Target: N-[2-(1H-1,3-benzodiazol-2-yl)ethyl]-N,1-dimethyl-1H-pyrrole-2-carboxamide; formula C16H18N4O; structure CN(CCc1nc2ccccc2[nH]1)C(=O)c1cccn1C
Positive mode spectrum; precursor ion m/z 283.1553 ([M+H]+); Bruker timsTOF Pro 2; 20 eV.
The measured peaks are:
dominant (over 30%): 108.045 [C6H6NO+],145.077 [C9H9N2+],283.156 [C16H19N4O+]. intermediate (5 to 30%): 202.098 [C11H12N3O+],240.114. minor (up to 5%): 139.087 [C7H11N2O+].
Ion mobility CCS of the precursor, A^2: 166.6
